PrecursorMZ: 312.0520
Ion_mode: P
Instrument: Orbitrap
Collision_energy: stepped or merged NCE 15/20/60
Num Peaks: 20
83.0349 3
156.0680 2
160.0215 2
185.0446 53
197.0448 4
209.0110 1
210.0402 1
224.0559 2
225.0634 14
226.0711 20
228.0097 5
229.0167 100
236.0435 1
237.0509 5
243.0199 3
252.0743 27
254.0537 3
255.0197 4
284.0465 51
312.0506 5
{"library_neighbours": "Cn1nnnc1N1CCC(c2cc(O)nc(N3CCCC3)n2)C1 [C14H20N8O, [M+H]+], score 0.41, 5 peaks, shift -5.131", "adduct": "[M+H]+", "formula": "C12H8F3N5S", "smiles": "Cn1nnnc1Sc1ccnc2cc(C(F)(F)F)ccc12"}
